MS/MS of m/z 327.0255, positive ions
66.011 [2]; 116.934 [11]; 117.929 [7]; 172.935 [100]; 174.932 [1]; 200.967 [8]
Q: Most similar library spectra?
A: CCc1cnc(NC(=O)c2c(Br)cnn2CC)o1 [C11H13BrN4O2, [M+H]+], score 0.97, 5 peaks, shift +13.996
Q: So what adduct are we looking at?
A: [M+H]+
Q: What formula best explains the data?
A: C12H12BrFN4O
Q: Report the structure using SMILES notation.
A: CCn1cc(Br)c(C(=O)N(C)c2ncccc2F)n1
Q: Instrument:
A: Bruker timsTOF Pro 2
Q: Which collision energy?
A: 60 eV
Q: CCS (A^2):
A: 161.5
